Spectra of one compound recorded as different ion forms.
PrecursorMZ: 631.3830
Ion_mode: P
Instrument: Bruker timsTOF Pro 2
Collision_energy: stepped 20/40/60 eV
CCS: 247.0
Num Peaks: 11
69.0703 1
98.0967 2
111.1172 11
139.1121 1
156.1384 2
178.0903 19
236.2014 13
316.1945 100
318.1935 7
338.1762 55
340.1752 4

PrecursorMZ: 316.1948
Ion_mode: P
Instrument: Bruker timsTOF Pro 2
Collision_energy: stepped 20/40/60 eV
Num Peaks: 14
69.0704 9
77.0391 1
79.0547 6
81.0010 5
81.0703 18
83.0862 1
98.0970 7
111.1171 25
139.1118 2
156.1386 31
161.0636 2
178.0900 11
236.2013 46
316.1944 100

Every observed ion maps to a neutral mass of 315.1879 from 631.3830 as [2M+H]+, 315.1875 from 316.1948 as [M+H]+.
{"formula": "C16H29NO3S", "fragments": "from the [2M+H]+ precursor, 316.1945 C16H30NO3S+; 236.2014 C15H26NO+; 178.0903 C7H16NO2S+; 111.1172 C8H15+", "smiles": "CCC1CCCCC1C(=O)NC1CCCC(S(C)(=O)=O)C1", "name": "2-ethyl-N-(3-methanesulfonylcyclohexyl)cyclohexane-1-carboxamide"}
